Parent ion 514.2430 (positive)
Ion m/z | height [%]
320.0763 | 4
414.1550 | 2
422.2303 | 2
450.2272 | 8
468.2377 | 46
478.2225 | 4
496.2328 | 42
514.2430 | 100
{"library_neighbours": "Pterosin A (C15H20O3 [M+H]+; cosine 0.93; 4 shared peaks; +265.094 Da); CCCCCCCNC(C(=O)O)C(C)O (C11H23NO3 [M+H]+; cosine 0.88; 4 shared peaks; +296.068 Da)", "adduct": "[M+H]+", "formula": "C28H35NO8", "fragments": "496.2328 C28H34NO7+, 468.2377 C27H34NO6+, 450.2272 C27H32NO5+", "smiles": "CC(C)=CCCC1(C)Oc2cc3c(c4c2C2C(O4)C(C)(O)CCC21)CN(C(CCC(=O)O)C(=O)O)C3=O", "instrument": "Orbitrap ID-X", "collision_energy": "20% (normalized)"}
